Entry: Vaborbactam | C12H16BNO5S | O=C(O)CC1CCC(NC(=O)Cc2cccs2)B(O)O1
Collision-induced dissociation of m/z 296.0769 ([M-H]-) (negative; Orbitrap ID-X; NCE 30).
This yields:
42.999 6 BO2- / 154.068 2 C6H9BNO3- / 172.078 6 C6H11BNO4- / 234.076 100 C11H13BNO2S- / 252.087 6 C11H15BNO3S- / 278.065 19 C12H13BNO4S- / 296.076 11 C12H15BNO5S-
